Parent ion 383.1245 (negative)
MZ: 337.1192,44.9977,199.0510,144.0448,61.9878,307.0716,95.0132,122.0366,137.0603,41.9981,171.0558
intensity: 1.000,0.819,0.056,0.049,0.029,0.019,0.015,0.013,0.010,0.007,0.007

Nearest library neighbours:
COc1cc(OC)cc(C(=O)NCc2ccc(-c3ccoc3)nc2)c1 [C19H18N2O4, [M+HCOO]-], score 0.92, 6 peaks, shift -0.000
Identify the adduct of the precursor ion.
[M+HCOO]-
Mass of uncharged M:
338.1267
Candidate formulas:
C11H22N4O6S (+0.9 ppm), C19H18N2O4 (-1.1 ppm), C14H18F4N2O3 (+2.8 ppm); 34 CHNOPSFCl formulas within 5 ppm
Q: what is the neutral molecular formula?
C19H18N2O4
Which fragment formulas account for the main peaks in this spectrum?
337.1192 C19H17N2O4-, 199.0510 C11H7N2O2-, 144.0448 C9H6NO-
Characteristic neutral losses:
CH2O2 (formic acid from the adduct) to 337.1192
Moieties:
amide; methoxy; benzene ring; pyridine; furan
Give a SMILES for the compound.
COc1cc(OC)cc(C(=O)NCc2cncc(-c3ccco3)c2)c1
Instrument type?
Orbitrap ID-X, MSn scans merged into one pseudo-MS2
Collision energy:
stepped or merged NCE 15/20/40/60
